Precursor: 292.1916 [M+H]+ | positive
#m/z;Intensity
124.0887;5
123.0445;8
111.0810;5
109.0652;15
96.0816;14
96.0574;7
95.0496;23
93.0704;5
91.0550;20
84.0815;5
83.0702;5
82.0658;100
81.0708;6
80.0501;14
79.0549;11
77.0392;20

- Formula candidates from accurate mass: C17H25NO3 (+3.0 ppm), C15H22FN5 (-5.5 ppm), C12H23F2N5O (-9.4 ppm); 10 CHNOPSFCl formulas within 10 ppm
- Best-fit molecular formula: C17H25NO3
- Fragment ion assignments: 109.0652 C7H9O+, 96.0816 C6H10N+, 95.0496 C6H7O+, 91.0550 C7H7+, 82.0658 C5H8N+, 80.0501 C5H6N+, 79.0549 C6H7+, 77.0392 C6H5+
- Write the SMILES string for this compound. COc1ccc(OCCN2CCC3(CCCOC3)C2)cc1
- Instrument: Bruker timsTOF Pro 2
- Collision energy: 60 eV
